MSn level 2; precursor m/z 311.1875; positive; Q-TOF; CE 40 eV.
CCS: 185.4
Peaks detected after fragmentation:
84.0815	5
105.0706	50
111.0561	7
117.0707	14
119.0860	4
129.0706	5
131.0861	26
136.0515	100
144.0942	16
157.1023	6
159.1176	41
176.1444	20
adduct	[M+H]+
formula	C18H22N4O
groups	urea; benzene ring; piperidine
smiles	Cc1ccccc1C1CCN(C(=O)Nc2ccnnc2C)CC1
